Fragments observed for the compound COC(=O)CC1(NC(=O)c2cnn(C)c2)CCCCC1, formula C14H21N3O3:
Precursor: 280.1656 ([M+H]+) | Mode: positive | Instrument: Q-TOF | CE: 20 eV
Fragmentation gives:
| Product m/z | height | ion |
| :--- | :--- | :--- |
| 126.067 | 100 | C5H8N3O+ |
| 109.041 | 35 | C5H5N2O+ |
| 248.140 | 20 | C13H18N3O2+ |
| 123.081 | 17 | C8H11O+ |
| 206.129 | 11 | C11H16N3O+ |
| 95.086 | 9 | C7H11+ |
| 155.107 | 5 | C9H15O2+ |
| 81.070 | 3 | C6H9+ |
| 280.166 | 3 | C14H22N3O3+ |
| 83.061 | 2 | C4H7N2+ |
CCS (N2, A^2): 162.8
